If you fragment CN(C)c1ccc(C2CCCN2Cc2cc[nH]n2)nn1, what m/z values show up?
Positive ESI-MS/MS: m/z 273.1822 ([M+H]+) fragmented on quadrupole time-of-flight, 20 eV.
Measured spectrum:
273.1828 = 1.00 C14H21N6+
150.1033 = 0.87 C8H12N3+
164.1189 = 0.70 C9H14N3+
176.1189 = 0.26 C10H14N3+
124.0873 = 0.17 C6H10N3+
110.0714 = 0.14 C5H8N3+
193.1456 = 0.10 C10H17N4+
81.0447 = 0.06 C4H5N2+
CCS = 162.8
